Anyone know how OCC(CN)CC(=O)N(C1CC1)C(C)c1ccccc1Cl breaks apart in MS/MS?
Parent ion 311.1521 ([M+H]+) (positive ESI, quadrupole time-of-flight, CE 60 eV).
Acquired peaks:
MZ = [77.039, 102.047, 103.055, 139.032, 156.102];
rel_int = [0.40, 0.05, 1.00, 0.23, 0.03];
annotation = ["C6H5+", "C8H6+", "C8H7+", "C8H8Cl+", "C8H14NO2+"]
CCS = 170.9
